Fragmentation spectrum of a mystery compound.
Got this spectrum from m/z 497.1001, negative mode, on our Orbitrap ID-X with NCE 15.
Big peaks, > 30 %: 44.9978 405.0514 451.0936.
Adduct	[M+HCOO]-
Neutral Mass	452.1018
Neutral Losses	CH2O2 (formic acid from the adduct) to 451.0936
Formula	C21H19F3N2O4S
Name	Rovazolac
Smiles	c1ccc(-c2ccc(-c3cc(C(F)(F)F)nn3CC(=O)OCC)cc2)cc1S(C)(=O)=O
